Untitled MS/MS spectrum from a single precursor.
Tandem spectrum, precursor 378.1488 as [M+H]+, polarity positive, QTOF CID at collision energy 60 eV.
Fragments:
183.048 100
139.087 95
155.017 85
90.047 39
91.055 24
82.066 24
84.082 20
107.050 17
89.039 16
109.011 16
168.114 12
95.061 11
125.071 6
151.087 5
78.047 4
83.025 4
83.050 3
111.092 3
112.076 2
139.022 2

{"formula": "C18H23N3O4S", "smiles": "CCS(=O)(=O)c1cccc(CC(=O)N2CCCC(c3nc(C)no3)C2)c1"}
